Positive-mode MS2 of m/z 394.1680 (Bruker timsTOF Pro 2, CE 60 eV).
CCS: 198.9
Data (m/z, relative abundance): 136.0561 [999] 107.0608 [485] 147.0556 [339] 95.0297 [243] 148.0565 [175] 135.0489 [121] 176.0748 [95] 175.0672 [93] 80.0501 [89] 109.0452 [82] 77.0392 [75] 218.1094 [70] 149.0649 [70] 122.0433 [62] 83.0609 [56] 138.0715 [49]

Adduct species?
[M+H]+
Formula:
C21H20FN5O2
Substructure-indicative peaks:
109.0452 = fluorobenzyl
Library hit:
1-(2-fluorophenyl)-N-{1-[3-(4-methoxyphenyl)-1,2,4-oxadiazol-5-yl]ethyl}-5-methyl-1H-pyrazol-4-amine
Canonical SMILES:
COc1ccc(-c2noc(C(C)Nc3cnn(-c4ccccc4F)c3C)n2)cc1
